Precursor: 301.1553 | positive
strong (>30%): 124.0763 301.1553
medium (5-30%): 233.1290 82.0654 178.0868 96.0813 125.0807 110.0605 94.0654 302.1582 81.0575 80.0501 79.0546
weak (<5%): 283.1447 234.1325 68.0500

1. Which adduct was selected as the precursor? [M+H]+
2. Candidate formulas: C12H23F3N2OS (-1.0 ppm), C17H20N2O3 (+2.1 ppm), C13H26ClFO4 (-7.8 ppm), C12H18F2N6O (-10.0 ppm); 33 CHNOPSFCl formulas within 10 ppm
3. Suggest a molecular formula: C17H20N2O3
4. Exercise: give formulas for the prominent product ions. 233.1290 C13H17N2O2+, 178.0868 C10H12NO2+, 124.0763 C7H10NO+, 96.0813 C6H10N+, 82.0654 C5H8N+
5. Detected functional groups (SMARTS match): amide, benzene ring
6. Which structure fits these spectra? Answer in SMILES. CC(C)c1cnc(COc2cccc(NC(=O)C3CC3)c2)o1
7. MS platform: Bruker timsTOF Pro 2
8. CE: 20/40/60 eV combined
9. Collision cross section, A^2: 172.2
